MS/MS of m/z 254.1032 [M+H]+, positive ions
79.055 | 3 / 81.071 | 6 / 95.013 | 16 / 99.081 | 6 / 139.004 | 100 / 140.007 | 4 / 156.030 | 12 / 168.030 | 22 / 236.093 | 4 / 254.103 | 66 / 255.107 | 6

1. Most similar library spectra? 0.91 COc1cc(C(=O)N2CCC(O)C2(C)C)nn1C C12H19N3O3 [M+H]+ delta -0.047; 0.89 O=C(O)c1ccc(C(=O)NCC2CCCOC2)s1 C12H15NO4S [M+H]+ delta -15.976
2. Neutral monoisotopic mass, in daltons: 253.0950
3. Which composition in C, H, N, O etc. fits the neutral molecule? C12H15NO5
4. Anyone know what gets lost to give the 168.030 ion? C5H10O
5. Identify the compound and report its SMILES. O=C(O)c1ccc(C(=O)NCC2CCCOC2)o1
6. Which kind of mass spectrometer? Bruker timsTOF Pro 2
7. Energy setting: 20/40/60 eV combined
